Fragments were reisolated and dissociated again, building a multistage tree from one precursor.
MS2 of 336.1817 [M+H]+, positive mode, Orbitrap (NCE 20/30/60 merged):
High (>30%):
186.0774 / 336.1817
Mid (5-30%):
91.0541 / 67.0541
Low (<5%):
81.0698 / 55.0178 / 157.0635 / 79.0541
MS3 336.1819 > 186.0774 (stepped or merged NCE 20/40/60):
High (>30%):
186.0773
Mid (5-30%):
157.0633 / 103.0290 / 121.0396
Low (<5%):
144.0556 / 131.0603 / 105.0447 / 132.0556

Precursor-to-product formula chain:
C19H22N5O+ -(C10H14O)-> C9H8N5+
Question: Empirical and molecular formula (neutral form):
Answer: C19H21N5O
Question: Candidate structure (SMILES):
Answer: c1cnc(-n2cccn2)c(-c2noc(C3CC3C3CCCCC3)n2)c1
